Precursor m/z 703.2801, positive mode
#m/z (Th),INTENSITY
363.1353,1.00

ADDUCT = [2M+Na]+
FORMULA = C16H24N2O4S
INSTRUMENT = Bruker timsTOF Pro 2
COLLISION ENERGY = 20/40/60 eV combined
CCS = 253.0
